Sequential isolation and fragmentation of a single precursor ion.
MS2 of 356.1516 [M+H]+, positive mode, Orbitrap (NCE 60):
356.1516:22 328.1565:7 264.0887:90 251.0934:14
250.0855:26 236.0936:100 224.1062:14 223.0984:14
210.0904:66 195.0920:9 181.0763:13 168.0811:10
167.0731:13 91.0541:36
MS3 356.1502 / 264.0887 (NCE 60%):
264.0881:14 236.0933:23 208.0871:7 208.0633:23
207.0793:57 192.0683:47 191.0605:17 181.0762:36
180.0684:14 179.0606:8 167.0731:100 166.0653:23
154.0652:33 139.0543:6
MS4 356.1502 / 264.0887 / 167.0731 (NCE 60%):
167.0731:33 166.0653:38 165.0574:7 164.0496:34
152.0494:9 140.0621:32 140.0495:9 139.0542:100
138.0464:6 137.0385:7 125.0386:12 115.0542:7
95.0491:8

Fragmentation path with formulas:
C21H18N5O+, minus C7H8 gives C14H10N5O+
Which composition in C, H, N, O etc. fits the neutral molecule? C21H17N5O. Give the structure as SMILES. O=C1Nc2cc3[nH]nc(-c4ccncc4)c3cc2CN1Cc1ccccc1.
